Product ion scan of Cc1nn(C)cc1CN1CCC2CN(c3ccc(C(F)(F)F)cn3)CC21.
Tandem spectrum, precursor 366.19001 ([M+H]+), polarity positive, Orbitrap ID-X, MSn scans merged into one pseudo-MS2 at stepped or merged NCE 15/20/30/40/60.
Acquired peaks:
41.03861: 2
42.03385: 49
52.01815: 4
53.02596: 6
67.05412: 3
68.04936: 43
82.06495: 2
107.06013: 3
109.07576: 100
134.07098: 11
138.04513: 3
192.09215: 10
366.18964: 12
